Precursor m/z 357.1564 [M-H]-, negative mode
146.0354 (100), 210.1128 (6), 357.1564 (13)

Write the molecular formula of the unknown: C18H22N4O4
Neutral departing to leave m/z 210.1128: C7H5N3O
Which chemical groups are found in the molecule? carboxylic acid; amide; benzene ring; piperidine
Suggested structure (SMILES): n1(CCC(=O)N2CCCC(CCC(=O)O)C2)nnc2ccccc2c1=O
MS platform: Orbitrap ID-X
Which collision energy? NCE 15%
